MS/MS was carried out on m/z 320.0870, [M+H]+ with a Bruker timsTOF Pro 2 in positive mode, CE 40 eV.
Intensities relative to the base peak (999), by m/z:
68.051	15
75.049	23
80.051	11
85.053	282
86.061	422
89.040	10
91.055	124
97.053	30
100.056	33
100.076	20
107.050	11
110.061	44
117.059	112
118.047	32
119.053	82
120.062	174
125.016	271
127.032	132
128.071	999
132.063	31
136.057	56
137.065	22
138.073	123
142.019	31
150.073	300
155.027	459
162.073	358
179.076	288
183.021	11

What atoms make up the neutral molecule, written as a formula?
C14H16ClF2NO3
Write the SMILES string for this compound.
Cc1cc(Cl)ccc1OCC(=O)N1CCC(O)(C(F)F)C1
